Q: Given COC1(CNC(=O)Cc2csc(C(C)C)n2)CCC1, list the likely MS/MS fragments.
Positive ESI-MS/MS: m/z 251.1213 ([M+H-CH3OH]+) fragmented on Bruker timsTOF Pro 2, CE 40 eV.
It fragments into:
[70.9947, 0.257] [84.0799, 0.069]
[98.0063, 0.022] [C4H4NS+] [125.0983, 0.024]
[140.0539, 1.000] [C7H10NS+] [142.0541, 0.031]
[168.0503, 0.066] [C8H10NOS+]
Ion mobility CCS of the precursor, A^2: 158.4
